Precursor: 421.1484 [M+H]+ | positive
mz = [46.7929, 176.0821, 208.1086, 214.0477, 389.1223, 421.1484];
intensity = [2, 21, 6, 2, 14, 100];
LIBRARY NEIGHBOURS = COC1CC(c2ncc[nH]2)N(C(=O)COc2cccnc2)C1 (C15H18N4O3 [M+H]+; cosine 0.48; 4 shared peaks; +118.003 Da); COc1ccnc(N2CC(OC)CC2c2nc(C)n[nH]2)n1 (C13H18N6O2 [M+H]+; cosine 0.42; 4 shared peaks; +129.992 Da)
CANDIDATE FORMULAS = C20H19F3N4O3 (+0.5 ppm), C18H30ClN2O3PS (+1.9 ppm), C15H23ClF2N8S (-2.8 ppm), C15H28ClF3N4S2 (+3.6 ppm), C16H27F3O7S (-4.4 ppm); 100 CHNOPSFCl formulas within 5 ppm
FORMULA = C20H19F3N4O3
NEUTRAL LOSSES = CH4O (methanol) to 389.1223
SMILES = c1cc(NC(=O)c2nc(-c3ccccc3)oc2C(F)(F)F)cnc1N(C)CCOC
NAME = DGAT1-IN-3
INSTRUMENT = Orbitrap ID-X
COLLISION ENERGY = 20% (normalized)
